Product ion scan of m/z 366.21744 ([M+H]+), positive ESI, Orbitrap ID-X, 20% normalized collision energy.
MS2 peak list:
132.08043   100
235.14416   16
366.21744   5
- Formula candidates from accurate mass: C22H27N3O2 (-0.4 ppm), C14H29ClFN7O (-1.2 ppm), C19H31ClF3N (+1.2 ppm), C14H31N5O4S (+1.3 ppm); 16 CHNOPSFCl formulas within 5 ppm
- Determine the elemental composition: C22H27N3O2
- Assign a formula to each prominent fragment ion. 235.14416 C13H19N2O2+, 132.08043 C9H10N+
- Structure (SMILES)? C(=O)(c1cc(C2CC2)[nH]c(=O)c1)N(CC(C)C)C1CCCc2cccnc21
